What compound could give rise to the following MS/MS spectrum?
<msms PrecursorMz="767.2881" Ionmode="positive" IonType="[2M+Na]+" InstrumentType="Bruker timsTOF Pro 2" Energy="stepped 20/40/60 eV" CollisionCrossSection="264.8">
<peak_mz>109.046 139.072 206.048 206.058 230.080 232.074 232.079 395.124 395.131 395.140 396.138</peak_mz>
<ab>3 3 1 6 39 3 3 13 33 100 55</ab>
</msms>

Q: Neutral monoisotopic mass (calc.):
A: 372.1485
Q: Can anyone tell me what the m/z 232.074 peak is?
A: C11H12FNNaO2+
Q: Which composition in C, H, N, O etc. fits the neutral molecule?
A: C20H21FN2O4
Q: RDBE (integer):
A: 11
Q: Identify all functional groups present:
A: carboxylic acid; amide; benzene ring; aryl fluoride
Q: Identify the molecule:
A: 2-{2-[(3,4-dimethylphenyl)formamido]-N-[(4-fluorophenyl)methyl]acetamido}acetic acid
Q: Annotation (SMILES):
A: Cc1ccc(C(=O)NCC(=O)N(CC(=O)O)Cc2ccc(F)cc2)cc1C
